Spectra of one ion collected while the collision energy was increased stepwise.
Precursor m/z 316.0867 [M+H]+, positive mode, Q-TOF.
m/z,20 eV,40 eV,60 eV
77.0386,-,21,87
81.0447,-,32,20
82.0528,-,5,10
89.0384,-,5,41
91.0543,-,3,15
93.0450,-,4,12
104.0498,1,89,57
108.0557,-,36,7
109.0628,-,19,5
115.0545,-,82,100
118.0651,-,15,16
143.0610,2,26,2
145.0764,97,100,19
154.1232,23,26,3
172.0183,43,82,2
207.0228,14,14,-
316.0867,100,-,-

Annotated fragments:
207.0228 C9H7N2O2S+; 145.0764 C9H9N2+; 143.0610 C9H7N2+; 108.0557 C5H6N3+; 93.0450 C5H5N2+; 81.0447 C4H5N2+; 77.0386 C6H5+
Deduce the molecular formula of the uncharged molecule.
C14H13N5O2S
Molecular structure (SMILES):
S(=O)(=O)(Nc1nccc(C)n1)c1cnn(-c2ccccc2)c1
Record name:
N-(4-methylpyrimidin-2-yl)-1-phenyl-1H-pyrazole-4-sulfonamide
